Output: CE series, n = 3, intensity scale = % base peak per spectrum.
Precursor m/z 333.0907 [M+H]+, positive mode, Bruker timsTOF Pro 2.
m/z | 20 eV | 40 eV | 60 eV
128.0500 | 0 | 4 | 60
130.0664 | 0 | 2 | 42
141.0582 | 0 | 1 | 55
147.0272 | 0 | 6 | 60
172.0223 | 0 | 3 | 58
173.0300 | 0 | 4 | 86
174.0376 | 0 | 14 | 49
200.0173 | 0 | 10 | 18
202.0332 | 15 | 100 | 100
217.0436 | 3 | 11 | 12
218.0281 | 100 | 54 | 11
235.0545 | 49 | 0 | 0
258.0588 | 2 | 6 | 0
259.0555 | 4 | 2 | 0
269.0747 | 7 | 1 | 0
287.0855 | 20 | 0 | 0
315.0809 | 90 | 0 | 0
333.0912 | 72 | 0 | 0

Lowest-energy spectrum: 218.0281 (C11H8NO2S+) on top. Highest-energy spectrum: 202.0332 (C11H8NOS+) on top.
fragments	315.0809 C16H15N2O3S+; 287.0855 C15H15N2O2S+; 235.0545 C11H11N2O2S+; 218.0281 C11H8NO2S+; 217.0436 C11H9N2OS+; 202.0332 C11H8NOS+; 200.0173 C11H6NOS+; 174.0376 C10H8NS+
formula	C16H16N2O4S
smiles	O=C(O)c1csc(-c2cccc(CNC(=O)C3CCCO3)c2)n1
